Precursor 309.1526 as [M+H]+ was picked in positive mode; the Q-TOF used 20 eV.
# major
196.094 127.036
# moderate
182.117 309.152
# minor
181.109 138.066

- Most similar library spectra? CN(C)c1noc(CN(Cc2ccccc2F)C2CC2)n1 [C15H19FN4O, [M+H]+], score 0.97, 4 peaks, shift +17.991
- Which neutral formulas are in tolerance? C15H18F2N4O (+1.5 ppm), C13H23F2N2O2P (-3.9 ppm), C12H25ClN4OS (+5.1 ppm); 27 CHNOPSFCl formulas within 10 ppm
- Chemical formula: C15H18F2N4O
- Which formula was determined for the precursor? C15H19F2N4O+
- Inferred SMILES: CN(C)c1noc(CN(Cc2ccc(F)cc2F)C2CC2)n1
